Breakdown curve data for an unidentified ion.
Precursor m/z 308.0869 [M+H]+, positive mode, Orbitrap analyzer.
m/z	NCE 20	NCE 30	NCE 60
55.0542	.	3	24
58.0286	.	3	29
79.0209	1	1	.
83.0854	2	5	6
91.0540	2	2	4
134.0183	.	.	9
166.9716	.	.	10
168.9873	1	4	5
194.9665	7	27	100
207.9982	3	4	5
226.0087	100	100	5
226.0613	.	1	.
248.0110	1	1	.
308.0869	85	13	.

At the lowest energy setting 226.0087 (C10H9ClNOS+) is the base peak; at the highest, 194.9665 (C9H4ClOS+) is.
Molecular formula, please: C16H18ClNOS. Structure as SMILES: CN(C(=O)c1sc2ccccc2c1Cl)C1CCCCC1.
